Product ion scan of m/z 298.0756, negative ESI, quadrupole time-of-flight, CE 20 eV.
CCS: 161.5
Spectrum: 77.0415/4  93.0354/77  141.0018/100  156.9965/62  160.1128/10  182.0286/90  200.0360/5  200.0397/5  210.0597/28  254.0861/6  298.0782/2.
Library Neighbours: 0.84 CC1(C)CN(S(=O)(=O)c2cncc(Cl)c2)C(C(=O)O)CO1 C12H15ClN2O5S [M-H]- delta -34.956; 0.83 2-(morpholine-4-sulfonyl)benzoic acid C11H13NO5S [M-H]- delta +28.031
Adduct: [M-H]-
Candidate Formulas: C13H17NO5S (+0.4 ppm), C11H14ClF4N3 (+5.5 ppm), C17H17NS2 (+8.8 ppm); 38 CHNOPSFCl formulas within 10 ppm
Formula: C13H17NO5S
Rdbe: 6
Smiles: CCC1COCCN1S(=O)(=O)c1ccccc1C(=O)O
